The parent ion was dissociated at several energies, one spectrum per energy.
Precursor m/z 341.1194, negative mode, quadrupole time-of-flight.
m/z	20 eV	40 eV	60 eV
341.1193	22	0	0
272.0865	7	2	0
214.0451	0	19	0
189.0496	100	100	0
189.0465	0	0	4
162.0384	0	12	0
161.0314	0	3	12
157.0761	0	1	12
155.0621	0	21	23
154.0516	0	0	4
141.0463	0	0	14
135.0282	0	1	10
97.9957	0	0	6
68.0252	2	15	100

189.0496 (C10H9N2S-) is most intense at low collision energy but is overtaken by 68.0252 (C2H2N3-) at high collision energy.
1. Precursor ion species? [M-H]-
2. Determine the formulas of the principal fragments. 214.0451 C11H8N3S-, 189.0496 C10H9N2S-, 162.0384 C9H8NS-, 161.0314 C9H7NS-, 68.0252 C2H2N3-
3. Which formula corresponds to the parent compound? C16H18N6OS
4. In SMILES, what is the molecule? Cc1ccccc1-c1cnc(NC(=O)NC(C)Cn2cncn2)s1
5. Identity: 1-[5-(2-methylphenyl)-1,3-thiazol-2-yl]-3-[1-(1H-1,2,4-triazol-1-yl)propan-2-yl]urea
